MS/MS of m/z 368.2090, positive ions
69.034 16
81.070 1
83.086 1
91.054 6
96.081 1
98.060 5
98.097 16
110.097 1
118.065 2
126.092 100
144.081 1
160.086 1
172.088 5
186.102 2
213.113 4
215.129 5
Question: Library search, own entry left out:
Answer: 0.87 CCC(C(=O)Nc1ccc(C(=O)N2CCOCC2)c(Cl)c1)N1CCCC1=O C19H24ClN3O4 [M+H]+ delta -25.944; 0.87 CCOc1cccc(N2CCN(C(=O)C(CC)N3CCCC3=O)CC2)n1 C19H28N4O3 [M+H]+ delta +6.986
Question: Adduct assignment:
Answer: [M+H]+
Question: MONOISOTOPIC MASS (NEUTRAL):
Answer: 367.2008
Question: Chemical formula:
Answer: C20H25N5O2
Question: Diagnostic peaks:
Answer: 91.054 = benzyl/tropylium
Question: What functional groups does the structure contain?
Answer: amide, lactam, benzene ring
Question: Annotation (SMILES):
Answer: CCC(C(=O)N1CCn2c(Cc3ccccc3)nnc2C1)N1CCCC1=O
Question: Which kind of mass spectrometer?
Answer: Bruker timsTOF Pro 2
Question: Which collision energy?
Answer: 60 eV
Question: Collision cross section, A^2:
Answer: 185.3
